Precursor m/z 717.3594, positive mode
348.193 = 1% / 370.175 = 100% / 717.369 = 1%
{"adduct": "[2M+Na]+", "formula": "C18H25N3O4", "rdbe": "8", "instrument": "Bruker timsTOF Pro 2", "collision_energy": "20 eV", "ccs": "254.1"}
